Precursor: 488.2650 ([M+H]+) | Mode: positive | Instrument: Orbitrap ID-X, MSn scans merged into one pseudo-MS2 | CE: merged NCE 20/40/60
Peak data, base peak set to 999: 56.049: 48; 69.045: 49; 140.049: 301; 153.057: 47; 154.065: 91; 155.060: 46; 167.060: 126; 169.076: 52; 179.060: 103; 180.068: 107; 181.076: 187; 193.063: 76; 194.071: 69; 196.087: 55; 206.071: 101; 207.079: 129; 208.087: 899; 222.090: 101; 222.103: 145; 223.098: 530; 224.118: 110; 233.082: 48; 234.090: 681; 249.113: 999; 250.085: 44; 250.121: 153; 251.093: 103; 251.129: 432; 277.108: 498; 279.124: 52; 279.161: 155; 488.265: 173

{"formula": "C28H33N5O3", "smiles": "CCN(CC)c1ncnc2c(-c3ccccc3)cn(CC(=O)NCCc3ccc(OC)c(OC)c3)c12", "name": "2-[4-(diethylamino)-7-phenyl-5H-pyrrolo[3,2-d]pyrimidin-5-yl]-N-[2-(3,4-dimethoxyphenyl)ethyl]acetamide"}
